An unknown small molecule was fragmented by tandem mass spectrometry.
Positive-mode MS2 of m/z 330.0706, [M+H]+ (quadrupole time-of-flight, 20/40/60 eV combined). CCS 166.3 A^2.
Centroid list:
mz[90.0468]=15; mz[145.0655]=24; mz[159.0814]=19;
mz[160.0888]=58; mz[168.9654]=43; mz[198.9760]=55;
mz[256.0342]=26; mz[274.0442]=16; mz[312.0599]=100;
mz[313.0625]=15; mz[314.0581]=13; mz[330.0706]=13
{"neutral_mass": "329.0627", "precursor_ion": "C14H21BrNO3+", "fragments": "312.0599 C14H19BrNO2+; 274.0442 C11H17BrNO2+; 256.0342 C11H15BrNO+; 198.9760 C8H8BrO+; 168.9654 C7H6Br+; 160.0888 C11H12O+; 159.0814 C11H11O+; 145.0655 C10H9O+", "neutral_losses": "H2O (water) to 312.0599, C3H6O2 (C3H6O2 (methyl acetate or propionic acid)) to 256.0342", "formula": "C14H20BrNO3", "rdbe": "5", "groups": "amide; alcohol; methoxy; benzene ring; aryl bromide", "name": "N-{2-[(5-bromo-2-methoxyphenyl)methyl]-3-hydroxypropyl}propanamide", "smiles": "CCC(=O)NCC(CO)Cc1cc(Br)ccc1OC"}
